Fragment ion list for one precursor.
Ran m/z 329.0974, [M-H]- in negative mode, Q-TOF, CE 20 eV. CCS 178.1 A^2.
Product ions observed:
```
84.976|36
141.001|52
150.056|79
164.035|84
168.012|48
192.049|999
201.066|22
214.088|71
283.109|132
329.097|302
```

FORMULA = C17H18N2O3S
SMILES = Cc1cccc(NC(=O)C2CSCN2C(=O)c2occc2C)c1
NAME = 3-(3-methylfuran-2-carbonyl)-N-(3-methylphenyl)-1,3-thiazolidine-4-carboxamide
